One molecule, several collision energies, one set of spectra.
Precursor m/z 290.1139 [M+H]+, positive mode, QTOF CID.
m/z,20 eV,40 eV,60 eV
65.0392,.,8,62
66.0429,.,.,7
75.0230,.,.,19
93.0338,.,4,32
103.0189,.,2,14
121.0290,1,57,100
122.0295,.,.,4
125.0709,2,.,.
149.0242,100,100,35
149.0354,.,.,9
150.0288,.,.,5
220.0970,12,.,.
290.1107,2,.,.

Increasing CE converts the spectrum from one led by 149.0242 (C8H5O3+) to one led by 121.0290 (C7H5O2+).
1. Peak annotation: 220.0970 C12H14NO3+, 149.0242 C8H5O3+, 121.0290 C7H5O2+, 103.0189 C7H3O+, 93.0338 C6H5O+, 75.0230 C6H3+
2. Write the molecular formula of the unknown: C14H15N3O4
3. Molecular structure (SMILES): CC(C)C(NC(=O)c1ccc(C(=O)O)cc1)c1ncon1
